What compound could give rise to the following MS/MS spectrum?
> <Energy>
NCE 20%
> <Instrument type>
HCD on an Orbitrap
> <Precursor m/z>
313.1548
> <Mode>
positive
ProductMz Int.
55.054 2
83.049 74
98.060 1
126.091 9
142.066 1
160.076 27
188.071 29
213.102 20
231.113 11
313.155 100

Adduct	[M+H]+
Formula	C18H20N2O3
Smiles	c1(C(=O)N2CCOCC23CCOC3)cc(C)c2ccccc2n1
